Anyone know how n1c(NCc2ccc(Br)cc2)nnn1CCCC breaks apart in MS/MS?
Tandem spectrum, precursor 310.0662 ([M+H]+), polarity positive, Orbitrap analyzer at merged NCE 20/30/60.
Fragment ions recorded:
strong (>30%): 70.040 98.046 154.109 168.965 254.003 310.066
weak (<5%): 41.026 57.070 90.046
